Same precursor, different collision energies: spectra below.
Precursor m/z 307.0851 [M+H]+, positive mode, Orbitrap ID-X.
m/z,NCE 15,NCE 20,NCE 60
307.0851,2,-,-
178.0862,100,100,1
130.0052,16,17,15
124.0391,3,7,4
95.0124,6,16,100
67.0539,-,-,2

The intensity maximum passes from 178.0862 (C10H12NO2+) at low energy to 95.0124 (C5H3O2+) at high energy.
1. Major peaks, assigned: 178.0862 C10H12NO2+, 130.0052 C5H5ClNO+, 95.0124 C5H3O2+
2. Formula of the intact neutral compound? C15H15ClN2O3
3. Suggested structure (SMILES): O=C(c1ccco1)N1CCC(Oc2ccncc2Cl)CC1
